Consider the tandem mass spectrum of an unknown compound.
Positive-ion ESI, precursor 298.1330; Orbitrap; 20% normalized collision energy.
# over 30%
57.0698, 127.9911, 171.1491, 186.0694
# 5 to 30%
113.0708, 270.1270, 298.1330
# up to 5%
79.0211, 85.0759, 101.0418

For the [M+H]+ case the neutral comes to 298.1330 - 1.0073 = 297.1257 Da.
13 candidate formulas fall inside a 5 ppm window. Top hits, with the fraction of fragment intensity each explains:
C11H21ClFN3O3 +0.6 ppm, 98%
C12H19N5O2S -0.7 ppm, 100%
C9H20FN5O3S -4.6 ppm, 80%
C12H19N5O2S is favoured by the fragmentation data (-0.7 ppm; RDBE 6).
Can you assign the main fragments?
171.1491 C9H19N2O+, loss of C3HN3OS
127.9911 C3H2N3OS+, loss of C9H18N2O
113.0708 C5H9N2O+, loss of C7H11N3OS
85.0759 C4H9N2+, loss of C8H11N3O2S
57.0698 C4H9+, loss of C8H11N5O2S; butyl cation
Pretty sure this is CC(C)(C)C(=O)N1CCN(C(=O)Nc2cnns2)CC1 - formula checks out as C12H19N5O2S.
